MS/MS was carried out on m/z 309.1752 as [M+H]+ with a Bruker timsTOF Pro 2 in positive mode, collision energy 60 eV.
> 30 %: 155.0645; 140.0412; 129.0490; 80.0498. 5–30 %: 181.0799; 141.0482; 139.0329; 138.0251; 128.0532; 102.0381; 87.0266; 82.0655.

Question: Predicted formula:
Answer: C15H24N4OS
Question: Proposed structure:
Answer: CCc1cnc(N2CCN(CC(=O)N3CCCC3)CC2)s1
Question: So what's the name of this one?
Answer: 2-[4-(5-ethyl-1,3-thiazol-2-yl)piperazin-1-yl]-1-(pyrrolidin-1-yl)ethan-1-one
